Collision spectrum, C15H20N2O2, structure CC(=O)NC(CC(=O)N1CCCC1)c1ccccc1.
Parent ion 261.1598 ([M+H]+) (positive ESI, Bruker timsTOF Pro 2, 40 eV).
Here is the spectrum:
pico 79.055 intens. 6 C6H7+ / pico 98.060 intens. 48 C5H8NO+ / pico 103.055 intens. 33 C8H7+ / pico 106.065 intens. 100 C7H8N+ / pico 114.091 intens. 7 C6H12NO+ /
pico 131.050 intens. 67 C9H7O+ / pico 148.076 intens. 4 C9H10NO+ / pico 202.123 intens. 7 C13H16NO+
